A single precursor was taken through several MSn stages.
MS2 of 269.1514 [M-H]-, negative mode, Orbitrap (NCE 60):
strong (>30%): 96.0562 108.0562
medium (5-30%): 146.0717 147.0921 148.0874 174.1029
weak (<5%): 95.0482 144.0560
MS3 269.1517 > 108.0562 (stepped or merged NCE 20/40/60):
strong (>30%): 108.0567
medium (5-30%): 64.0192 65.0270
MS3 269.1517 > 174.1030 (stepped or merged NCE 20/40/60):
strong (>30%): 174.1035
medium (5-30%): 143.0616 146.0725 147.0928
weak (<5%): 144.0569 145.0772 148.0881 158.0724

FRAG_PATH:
C14H17N6- -(C9H11N3)-> C5H6N3-
C14H17N6- -(C4H5N3)-> C10H12N3-
FORMULA	C14H18N6
SMILES	n1[nH]c(C)nc1C1CN(c2ncnc3c2CCCC3)C1
